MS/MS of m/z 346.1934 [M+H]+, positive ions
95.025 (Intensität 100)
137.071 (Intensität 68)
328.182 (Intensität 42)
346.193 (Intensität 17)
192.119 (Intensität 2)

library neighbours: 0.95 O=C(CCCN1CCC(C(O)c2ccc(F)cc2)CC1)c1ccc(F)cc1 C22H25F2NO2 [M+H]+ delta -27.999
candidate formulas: C14H27F4N3S (-0.2 ppm), C19H24FN3O2 (+2.5 ppm), C14H30F2NO4P (-5.6 ppm); 39 CHNOPSFCl formulas within 10 ppm
formula: C19H24FN3O2
fragments: 328.182 C19H23FN3O+, 137.071 C7H9N2O+, 95.025 C4H3N2O+
neutral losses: H2O (water) to 328.182
smiles: CC(C)n1cc(C(=O)N2CCC(O)(Cc3cccc(F)c3)CC2)cn1
name: 4-[(3-fluorophenyl)methyl]-1-[1-(propan-2-yl)-1H-pyrazole-4-carbonyl]piperidin-4-ol
instrument: Bruker timsTOF Pro 2
collision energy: 20/40/60 eV combined
ccs: 189.0
